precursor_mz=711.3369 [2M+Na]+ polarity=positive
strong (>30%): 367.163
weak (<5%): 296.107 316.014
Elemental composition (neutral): C19H24N2O4
Note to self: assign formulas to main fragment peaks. 367.163 C19H24N2NaO4+
MS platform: Bruker timsTOF Pro 2
Which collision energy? 60 eV
Collision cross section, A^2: 248.3
